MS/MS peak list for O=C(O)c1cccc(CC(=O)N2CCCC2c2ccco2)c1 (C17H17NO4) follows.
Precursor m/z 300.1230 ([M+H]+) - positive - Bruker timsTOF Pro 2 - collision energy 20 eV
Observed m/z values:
70.066|0.25 [C4H8N+]
91.054|0.06 [C7H7+]
93.070|0.07 [C7H9+]
103.055|0.04 [C8H7+]
121.065|1.00 [C8H9O+]
135.045|0.05 [C8H7O2+]
138.092|0.07 [C8H12NO+]
162.055|0.08 [C9H8NO2+]
180.066|0.04 [C9H10NO3+]
232.097|0.21 [C13H14NO3+]
282.113|0.07 [C17H16NO3+]
300.124|0.24 [C17H18NO4+]
